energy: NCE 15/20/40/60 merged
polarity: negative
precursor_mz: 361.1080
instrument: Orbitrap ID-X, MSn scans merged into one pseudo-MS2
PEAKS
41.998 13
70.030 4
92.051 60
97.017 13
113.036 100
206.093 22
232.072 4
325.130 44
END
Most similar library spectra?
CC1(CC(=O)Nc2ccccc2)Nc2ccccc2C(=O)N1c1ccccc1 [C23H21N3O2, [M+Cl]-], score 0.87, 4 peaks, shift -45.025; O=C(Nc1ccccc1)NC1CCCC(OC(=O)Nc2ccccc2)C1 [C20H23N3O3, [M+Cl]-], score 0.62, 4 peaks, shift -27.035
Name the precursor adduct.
[M+Cl]-
Formula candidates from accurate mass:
C12H21F3N4OS (-0.7 ppm), C11H24Cl2N6O (-0.8 ppm), C14H19FN4O4 (-1.3 ppm), C17H18N4O3 (+2.2 ppm), C15H23N2O4P (-2.9 ppm); 22 CHNOPSFCl formulas within 5 ppm
Which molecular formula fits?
C17H18N4O3
Major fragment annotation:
325.130 C17H17N4O3-, 232.072 C11H10N3O3-, 206.093 C10H12N3O2-, 113.036 C4H5N2O2-, 92.051 C6H6N-, 70.030 C3H4NO-, 41.998 CNO-
Any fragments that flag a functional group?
41.998 = cyanate
In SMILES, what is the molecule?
O=C(CCC(=O)Nc1ccccc1)NNC(=O)Nc1ccccc1
Name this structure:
2-(4-anilino-4-oxobutanoyl)-N-phenylhydrazinecarboxamide
